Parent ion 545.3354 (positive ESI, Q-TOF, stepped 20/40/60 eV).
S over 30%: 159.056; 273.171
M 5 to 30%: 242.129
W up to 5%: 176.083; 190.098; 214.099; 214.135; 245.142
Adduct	[2M+H]+
Formula	C15H20N4O
Smiles	Cc1cn2ccc(C(=O)N(C)C3(CN)CCC3)cc2n1
Name	N-[1-(aminomethyl)cyclobutyl]-N,2-dimethylimidazo[1,2-a]pyridine-7-carboxamide
